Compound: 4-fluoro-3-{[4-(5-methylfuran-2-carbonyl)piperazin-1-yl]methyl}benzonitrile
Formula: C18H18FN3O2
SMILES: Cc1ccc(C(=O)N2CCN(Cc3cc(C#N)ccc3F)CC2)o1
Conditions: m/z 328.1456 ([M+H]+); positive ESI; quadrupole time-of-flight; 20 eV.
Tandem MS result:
- over 30%: 109.0288 [C6H5O2+],328.1459 [C18H19FN3O2+]
- 5 to 30%: 152.0711 [C8H10NO2+],178.0864 [C10H12NO2+],218.1093 [C12H13FN3+],246.1047 [C13H13FN3O+],285.1040 [C16H14FN2O2+]
